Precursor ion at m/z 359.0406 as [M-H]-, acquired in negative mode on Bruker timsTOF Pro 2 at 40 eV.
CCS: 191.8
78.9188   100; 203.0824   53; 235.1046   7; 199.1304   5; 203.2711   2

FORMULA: C17H17BrN2O2
FRAGMENTS: 203.0824 C11H11N2O2-; 78.9188 Br-
DIAGNOSTIC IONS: 78.9188 = bromide
GROUPS: amide, benzene ring, aryl bromide
SMILES: CC(C)C(=O)Nc1cccc(NC(=O)c2ccccc2Br)c1
